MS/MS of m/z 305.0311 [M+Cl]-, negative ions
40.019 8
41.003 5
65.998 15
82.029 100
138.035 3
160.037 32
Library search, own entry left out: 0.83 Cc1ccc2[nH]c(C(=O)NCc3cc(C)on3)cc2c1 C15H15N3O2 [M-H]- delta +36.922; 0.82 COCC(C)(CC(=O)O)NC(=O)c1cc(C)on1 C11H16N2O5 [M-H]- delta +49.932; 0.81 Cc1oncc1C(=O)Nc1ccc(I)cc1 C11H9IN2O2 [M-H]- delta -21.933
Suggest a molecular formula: C12H9F3N2O2
Which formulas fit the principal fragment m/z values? 160.037 C7H5F3N-; 82.029 C4H4NO-; 65.998 C3NO-
Assigned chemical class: Anilides
What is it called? leflunomide
Give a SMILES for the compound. Cc1oncc1C(=O)Nc1ccc(C(F)(F)F)cc1
MS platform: Orbitrap ID-X
CE: 60% (normalized)
